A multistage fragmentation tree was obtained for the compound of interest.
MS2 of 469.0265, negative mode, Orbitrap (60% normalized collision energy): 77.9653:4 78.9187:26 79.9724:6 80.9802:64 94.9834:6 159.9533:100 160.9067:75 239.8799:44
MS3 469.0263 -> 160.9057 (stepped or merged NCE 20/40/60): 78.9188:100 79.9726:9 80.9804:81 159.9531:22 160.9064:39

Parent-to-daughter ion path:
C19H22BrN2O3S2- -(C15H20N2O3S)-> C4H2BrS-
- Precursor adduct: [M-H]-
- Elemental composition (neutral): C19H23BrN2O3S2
- SMILES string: Cc1ccccc1CNC(=O)C1(C)CCN(S(=O)(=O)c2ccc(Br)s2)CC1
- Structure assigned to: 1-[(5-BROMOTHIOPHEN-2-YL)SULFONYL]-4-METHYL-N-[(2-METHYLPHENYL)METHYL]PIPERIDINE-4-CARBOXAMIDE
